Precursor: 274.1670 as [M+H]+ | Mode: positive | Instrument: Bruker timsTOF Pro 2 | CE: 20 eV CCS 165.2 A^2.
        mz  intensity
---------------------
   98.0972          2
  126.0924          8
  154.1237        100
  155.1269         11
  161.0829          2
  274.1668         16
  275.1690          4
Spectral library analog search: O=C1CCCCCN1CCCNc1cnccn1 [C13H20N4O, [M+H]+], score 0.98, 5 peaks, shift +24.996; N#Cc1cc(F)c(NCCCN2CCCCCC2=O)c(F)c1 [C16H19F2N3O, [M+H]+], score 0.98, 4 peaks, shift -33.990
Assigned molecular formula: C14H19N5O
Note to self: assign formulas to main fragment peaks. 154.1237 C9H16NO+, 126.0924 C7H12NO+
Putative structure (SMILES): N#Cc1nccnc1NCCCN1CCCCCC1=O
